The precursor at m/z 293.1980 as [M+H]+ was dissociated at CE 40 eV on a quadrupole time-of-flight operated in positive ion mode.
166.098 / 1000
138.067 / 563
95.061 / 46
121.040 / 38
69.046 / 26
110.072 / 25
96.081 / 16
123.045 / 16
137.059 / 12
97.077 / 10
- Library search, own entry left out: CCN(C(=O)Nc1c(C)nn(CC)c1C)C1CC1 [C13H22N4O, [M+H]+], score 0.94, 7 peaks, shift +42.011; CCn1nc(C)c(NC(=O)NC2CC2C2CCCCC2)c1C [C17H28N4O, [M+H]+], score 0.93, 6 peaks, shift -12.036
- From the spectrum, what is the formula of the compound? C15H24N4O2
- Can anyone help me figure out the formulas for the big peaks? 166.098 C8H12N3O+; 138.067 C6H8N3O+; 121.040 C6H5N2O+; 95.061 C5H7N2+
- Which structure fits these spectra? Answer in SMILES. CCn1nc(C)c(NC(=O)N2CC=C(COC)CC2)c1C
- Substance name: N-(1-ethyl-3,5-dimethyl-1H-pyrazol-4-yl)-4-(methoxymethyl)-1,2,3,6-tetrahydropyridine-1-carboxamide
